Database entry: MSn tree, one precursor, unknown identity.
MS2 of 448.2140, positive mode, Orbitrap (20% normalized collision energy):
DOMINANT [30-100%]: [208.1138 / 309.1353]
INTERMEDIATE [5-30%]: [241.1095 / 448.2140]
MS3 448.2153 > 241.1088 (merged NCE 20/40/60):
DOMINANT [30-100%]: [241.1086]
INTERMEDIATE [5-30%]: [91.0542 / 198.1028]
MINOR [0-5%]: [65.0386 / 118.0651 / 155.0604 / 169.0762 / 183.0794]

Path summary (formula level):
C25H27FN5O2+ -(C12H14FNO)-> C13H13N4O+
Which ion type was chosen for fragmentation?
[M+H]+
Which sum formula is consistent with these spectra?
C25H26FN5O2
Give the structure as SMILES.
Cc1ccc(-n2cc3c(C)nn(CCCC(=O)NCCc4ccc(F)cc4)c(=O)c3n2)cc1
Name:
K-Ras-PDEdelta-IN-1
